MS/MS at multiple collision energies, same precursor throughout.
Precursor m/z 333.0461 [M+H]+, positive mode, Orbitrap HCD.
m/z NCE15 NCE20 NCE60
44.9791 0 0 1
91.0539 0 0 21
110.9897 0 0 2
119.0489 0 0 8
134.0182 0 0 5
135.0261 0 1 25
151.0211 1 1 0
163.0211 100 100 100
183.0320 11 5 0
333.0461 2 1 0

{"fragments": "183.0320 C8H8ClN2O+; 163.0211 C9H7OS+; 135.0261 C8H7S+", "formula": "C16H13ClN2O2S", "smiles": "c1c(-c2ccco2)csc1CNC(=O)Nc1ccccc1Cl"}
